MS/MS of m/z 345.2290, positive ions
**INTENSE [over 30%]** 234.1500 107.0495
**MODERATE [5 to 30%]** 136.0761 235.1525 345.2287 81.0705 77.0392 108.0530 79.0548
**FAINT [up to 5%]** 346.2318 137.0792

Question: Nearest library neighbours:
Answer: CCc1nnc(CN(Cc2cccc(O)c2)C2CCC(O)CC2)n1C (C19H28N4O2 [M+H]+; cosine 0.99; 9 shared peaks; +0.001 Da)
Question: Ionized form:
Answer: [M+H]+
Question: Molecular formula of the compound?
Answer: C19H28N4O2
Question: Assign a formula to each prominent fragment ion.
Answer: 234.1500 C14H20NO2+; 136.0761 C8H10NO+; 107.0495 C7H7O+
Question: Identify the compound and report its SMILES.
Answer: CCn1c(C)nnc1CN(Cc1cccc(O)c1)C1CCC(O)CC1
Question: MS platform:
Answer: Bruker timsTOF Pro 2
Question: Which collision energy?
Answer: 20/40/60 eV combined
Question: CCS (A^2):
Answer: 184.9
